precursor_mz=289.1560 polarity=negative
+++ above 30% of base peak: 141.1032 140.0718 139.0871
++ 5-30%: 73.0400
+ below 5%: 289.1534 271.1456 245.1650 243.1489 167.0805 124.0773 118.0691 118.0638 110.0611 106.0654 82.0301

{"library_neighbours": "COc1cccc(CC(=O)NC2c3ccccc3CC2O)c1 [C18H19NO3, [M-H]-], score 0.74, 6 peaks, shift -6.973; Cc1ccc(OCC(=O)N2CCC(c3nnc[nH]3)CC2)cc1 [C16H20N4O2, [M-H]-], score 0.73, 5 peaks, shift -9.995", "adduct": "[M-H]-", "neutral_mass": "290.1630", "candidate_formulas": "C16H22N2O3 (+0.8 ppm), C13H23FN2O4 (-3.1 ppm), C11H23ClN6O (+3.8 ppm), C11H22F4N2O2 (+5.3 ppm), C16H22F4 (-8.6 ppm); 14 CHNOPSFCl formulas within 10 ppm", "formula": "C16H22N2O3", "precursor_ion": "C16H21N2O3-", "neutral_losses": "CH2O2 (formic acid (or H2O + CO)) to 243.1489", "groups": "carboxylic acid, amide, tertiary amine, benzene ring, pyrrolidine", "smiles": "Cc1ccccc1CNC(=O)CN1CCCC1(C)C(=O)O", "instrument": "Bruker timsTOF Pro 2", "collision_energy": "40 eV", "ccs": "171.6"}
